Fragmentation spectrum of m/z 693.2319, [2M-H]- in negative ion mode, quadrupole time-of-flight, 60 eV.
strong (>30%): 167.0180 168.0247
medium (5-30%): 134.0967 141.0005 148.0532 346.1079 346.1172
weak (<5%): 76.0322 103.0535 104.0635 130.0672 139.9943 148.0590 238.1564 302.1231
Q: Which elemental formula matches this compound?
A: C18H21NO4S
Q: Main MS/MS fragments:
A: 168.0247 C8H8O2S-, 167.0180 C8H7O2S-, 148.0532 C9H8O2-, 141.0005 C6H5O2S-, 134.0967 C9H12N-
Q: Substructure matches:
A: carboxylic acid, aniline nitrogen, sulfonamide, benzene ring
Q: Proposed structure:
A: Cc1ccc(C)c(N(C)S(=O)(=O)c2ccc(CCC(=O)O)cc2)c1
